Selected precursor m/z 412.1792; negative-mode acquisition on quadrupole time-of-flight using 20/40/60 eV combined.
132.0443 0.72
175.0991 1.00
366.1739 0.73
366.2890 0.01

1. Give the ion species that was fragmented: [M+HCOO]-
2. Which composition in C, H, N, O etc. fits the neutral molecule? C20H22FN5O
3. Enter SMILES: CC(C)n1ncc2cc(NC(=O)NC3CC(c4ccc(F)cc4)C3)cnc21
